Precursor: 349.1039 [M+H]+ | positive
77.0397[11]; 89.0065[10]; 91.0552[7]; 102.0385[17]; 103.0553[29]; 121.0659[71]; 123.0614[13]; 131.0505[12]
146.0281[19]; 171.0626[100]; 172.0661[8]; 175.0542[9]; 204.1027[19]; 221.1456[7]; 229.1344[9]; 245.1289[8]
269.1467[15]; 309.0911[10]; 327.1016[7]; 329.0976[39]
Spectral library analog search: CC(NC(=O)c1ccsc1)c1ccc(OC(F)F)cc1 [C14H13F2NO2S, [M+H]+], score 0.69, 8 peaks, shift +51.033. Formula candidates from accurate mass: C19H15F3O3 (-2.0 ppm), C14H18F2N2O4S (+3.1 ppm), C14H18F6OS (-4.7 ppm), C9H21FN4O5S2 (+8.3 ppm); 108 CHNOPSFCl formulas within 10 ppm. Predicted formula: C14H18F2N2O4S. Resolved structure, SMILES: CN1CCC(C(=O)NCCc2ccc(OC(F)F)cc2)S1(=O)=O. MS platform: Bruker timsTOF Pro 2. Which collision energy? 20/40/60 eV combined. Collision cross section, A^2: 171.7.
